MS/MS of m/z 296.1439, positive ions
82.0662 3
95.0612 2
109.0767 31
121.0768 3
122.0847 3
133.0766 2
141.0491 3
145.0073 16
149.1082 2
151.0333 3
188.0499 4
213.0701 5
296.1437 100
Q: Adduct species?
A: [M+H]+
Q: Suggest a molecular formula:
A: C14H21N3O2S
Q: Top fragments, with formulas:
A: 213.0701 C9H13N2O2S+; 145.0073 C4H5N2O2S+; 109.0767 C6H9N2+
Q: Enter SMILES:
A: CC#CCN(C)S(=O)(=O)c1cn(C)nc1C1CCCC1
Q: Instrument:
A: Bruker timsTOF Pro 2
Q: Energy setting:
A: stepped 20/40/60 eV
Q: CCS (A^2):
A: 169.6
